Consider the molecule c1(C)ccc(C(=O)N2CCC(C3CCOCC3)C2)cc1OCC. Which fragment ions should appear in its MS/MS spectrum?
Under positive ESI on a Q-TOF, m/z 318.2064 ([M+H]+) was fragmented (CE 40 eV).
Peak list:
(79.055;4) <C6H7+>, (91.055;8) <C7H7+>, (93.070;3) <C7H9+>, (105.071;3) <C8H9+>, (107.050;4) <C7H7O+>, (135.045;15) <C8H7O2+>, (135.082;14) <C9H11O+>, (163.076;100) <C10H11O2+>
CCS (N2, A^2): 185.0
